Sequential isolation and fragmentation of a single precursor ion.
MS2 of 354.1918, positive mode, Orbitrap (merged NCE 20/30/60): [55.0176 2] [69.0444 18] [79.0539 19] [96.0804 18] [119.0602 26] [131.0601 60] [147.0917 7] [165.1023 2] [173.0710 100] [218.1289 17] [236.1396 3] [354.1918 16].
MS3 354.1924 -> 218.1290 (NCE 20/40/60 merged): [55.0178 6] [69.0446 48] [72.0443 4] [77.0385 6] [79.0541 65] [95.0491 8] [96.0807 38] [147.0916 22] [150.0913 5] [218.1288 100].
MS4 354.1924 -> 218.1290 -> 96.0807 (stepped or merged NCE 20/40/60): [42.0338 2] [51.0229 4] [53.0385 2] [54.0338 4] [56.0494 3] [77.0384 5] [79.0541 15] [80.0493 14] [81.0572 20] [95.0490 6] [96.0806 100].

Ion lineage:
C19H24N5O2+ -(C7H8N2O)-> C12H16N3O+ -(C6H6N2O)-> C6H10N+
Q: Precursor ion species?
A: [M+H]+
Q: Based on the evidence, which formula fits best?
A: C19H23N5O2
Q: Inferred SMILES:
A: O=C(CCn1ccc2cccnc21)NC1CC(Cn2cccn2)CC1O
